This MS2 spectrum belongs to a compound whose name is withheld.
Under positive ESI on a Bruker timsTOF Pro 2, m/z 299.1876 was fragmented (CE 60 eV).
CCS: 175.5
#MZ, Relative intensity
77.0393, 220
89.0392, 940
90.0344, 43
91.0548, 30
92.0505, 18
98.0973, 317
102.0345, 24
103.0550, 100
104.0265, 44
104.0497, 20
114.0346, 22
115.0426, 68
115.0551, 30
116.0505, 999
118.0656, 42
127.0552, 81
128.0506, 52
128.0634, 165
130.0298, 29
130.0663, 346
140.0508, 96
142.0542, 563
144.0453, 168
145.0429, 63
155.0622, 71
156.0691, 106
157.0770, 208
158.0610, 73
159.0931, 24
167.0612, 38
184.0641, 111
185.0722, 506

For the [M+H]+ case the neutral comes to 299.1876 - 1.0073 = 298.1803 Da.
Note: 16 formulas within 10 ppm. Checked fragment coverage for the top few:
C14H23FN4O2 -0.6 ppm, 37%
C15H27N2O2P -2.3 ppm, 37%
C17H22N4O +3.2 ppm, 99%
C9H26N6O3S +5.4 ppm, 37%
C10H19FN10 +8.4 ppm, 73%
Checked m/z 185.0722 again - fits C11H9N2O+ under C17H22N4O, nothing fits under C10H19FN10.
C17H22N4O is favoured by the fragmentation data (+3.2 ppm; RDBE 9).
The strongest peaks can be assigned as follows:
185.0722 C11H9N2O+, loss of C6H14N2
184.0641 C11H8N2O+, loss of C6H15N2
157.0770 C10H9N2+, loss of C7H14N2O
156.0691 C10H8N2+, loss of C7H15N2O
155.0622 C10H7N2+, loss of C7H16N2O
142.0542 C9H6N2+, loss of C8H17N2O
140.0508 C10H6N+, loss of C7H17N3O
98.0973 C6H12N+, loss of C11H11N3O
77.0393 C6H5+, loss of C11H18N4O; phenyl
Product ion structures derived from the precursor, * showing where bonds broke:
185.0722 *C(=O)c1cc(C)n(-c2ccccc2)n1
184.0641 *C(=O)c1cc(C)n(-c2ccccc2)n1
157.0770 *c1cc(C)n(-c2ccccc2)n1
156.0691 *c1cc(C)n(-c2ccccc2)n1
Best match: Cc1cc(C(=O)NCC2CCNCC2)nn1-c1ccccc1 [C17H22N4O]
